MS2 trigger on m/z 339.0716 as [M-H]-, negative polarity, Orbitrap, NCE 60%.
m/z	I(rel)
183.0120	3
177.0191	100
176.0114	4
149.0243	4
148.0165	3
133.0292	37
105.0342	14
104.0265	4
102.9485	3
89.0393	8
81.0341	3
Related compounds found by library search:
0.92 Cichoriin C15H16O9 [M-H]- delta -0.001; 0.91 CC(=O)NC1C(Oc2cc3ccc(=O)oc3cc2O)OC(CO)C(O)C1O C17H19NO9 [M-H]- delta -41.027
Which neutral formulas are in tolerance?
C13H18F2O6S (-1.0 ppm), C9H14F6N4OS (-1.1 ppm), C15H16O9 (-1.6 ppm), C18H14FN2O2P (+3.5 ppm); 50 CHNOPSFCl formulas within 5 ppm
Elemental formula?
C15H16O9
What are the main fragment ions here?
177.0191 C9H5O4-, 176.0114 C9H4O4-, 149.0243 C8H5O3-, 133.0292 C8H5O2-
Degree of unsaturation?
8
Predicted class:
Coumarins and derivatives / Coumarin glycosides
Predicted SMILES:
O=c1ccc2cc(OC3OC(CO)C(O)C(O)C3O)c(O)cc2o1
So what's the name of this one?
Esculin
Occurs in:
Fraxinus ornus, Fraxinus longicuspis, among others
